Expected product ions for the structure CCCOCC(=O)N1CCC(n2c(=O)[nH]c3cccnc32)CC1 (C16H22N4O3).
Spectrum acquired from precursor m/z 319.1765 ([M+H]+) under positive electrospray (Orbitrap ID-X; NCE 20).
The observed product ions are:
strong (>30%): 231.1240 [C12H15N4O+] 319.1761 [C16H23N4O3+]
medium (5-30%): 82.0650 [C5H8N+] 96.0807 [C6H10N+] 124.0756 [C7H10NO+] 136.0505 [C6H6N3O+] 166.1226 [C10H16NO+] 184.1332 [C10H18NO2+] 188.0818 [C10H10N3O+] 259.1189 [C13H15N4O2+] 277.1296 [C13H17N4O3+]
